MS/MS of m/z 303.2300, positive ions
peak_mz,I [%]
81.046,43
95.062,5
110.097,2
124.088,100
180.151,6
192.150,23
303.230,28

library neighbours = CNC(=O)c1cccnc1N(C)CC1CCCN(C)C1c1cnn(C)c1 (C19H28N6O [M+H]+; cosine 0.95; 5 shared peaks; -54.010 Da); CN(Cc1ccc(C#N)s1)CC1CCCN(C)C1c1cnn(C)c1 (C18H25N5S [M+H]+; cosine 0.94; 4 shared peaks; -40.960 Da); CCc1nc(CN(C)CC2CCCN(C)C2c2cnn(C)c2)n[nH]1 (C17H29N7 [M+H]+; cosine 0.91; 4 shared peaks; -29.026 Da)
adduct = [M+H]+
formula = C16H26N6
fragments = 192.150 C11H18N3+, 180.151 C10H18N3+, 124.088 C6H10N3+, 95.062 C5H7N2+, 81.046 C4H5N2+
smiles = C1(CN(C)Cc2ncc[nH]2)CCCN(C)C1c1cnn(C)c1
instrument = Bruker timsTOF Pro 2
collision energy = stepped 20/40/60 eV
ccs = 170.9
